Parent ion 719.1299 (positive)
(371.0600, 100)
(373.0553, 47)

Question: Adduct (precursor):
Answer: [2M+Na]+
Question: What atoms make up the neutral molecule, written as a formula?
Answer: C17H17ClN2O2S
Question: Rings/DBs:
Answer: 10
Question: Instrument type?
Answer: Bruker timsTOF Pro 2
Question: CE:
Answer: 20/40/60 eV combined
Question: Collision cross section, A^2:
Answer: 258.1
